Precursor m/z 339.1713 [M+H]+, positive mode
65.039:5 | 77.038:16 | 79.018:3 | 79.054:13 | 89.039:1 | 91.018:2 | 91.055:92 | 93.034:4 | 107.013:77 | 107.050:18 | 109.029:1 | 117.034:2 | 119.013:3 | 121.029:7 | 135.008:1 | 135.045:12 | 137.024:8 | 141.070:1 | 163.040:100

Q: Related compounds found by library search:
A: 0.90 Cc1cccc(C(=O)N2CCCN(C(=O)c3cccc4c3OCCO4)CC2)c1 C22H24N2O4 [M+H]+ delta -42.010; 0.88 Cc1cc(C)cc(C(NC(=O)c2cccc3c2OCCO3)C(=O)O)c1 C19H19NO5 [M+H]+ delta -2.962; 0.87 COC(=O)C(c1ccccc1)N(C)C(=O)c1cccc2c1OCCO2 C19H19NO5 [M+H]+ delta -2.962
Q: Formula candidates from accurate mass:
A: C11H24FN6O3P (+2.6 ppm), C20H22N2O3 (+2.9 ppm), C10H20F6N6 (-4.0 ppm); 45 CHNOPSFCl formulas within 10 ppm
Q: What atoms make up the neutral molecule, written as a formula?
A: C20H22N2O3
Q: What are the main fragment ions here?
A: 163.040 C9H7O3+; 137.024 C7H5O3+; 135.045 C8H7O2+; 107.050 C7H7O+; 107.013 C6H3O2+; 91.055 C7H7+; 79.054 C6H7+; 77.038 C6H5+
Q: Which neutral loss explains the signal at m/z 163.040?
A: C11H16N2
Q: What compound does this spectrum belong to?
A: N-(1-benzylpyrrolidin-3-yl)-2,3-dihydro-1,4-benzodioxine-5-carboxamide
Q: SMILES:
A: O=C(NC1CCN(Cc2ccccc2)C1)c1cccc2c1OCCO2
Q: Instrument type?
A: Bruker timsTOF Pro 2
Q: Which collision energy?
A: 60 eV
Q: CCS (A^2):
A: 183.9
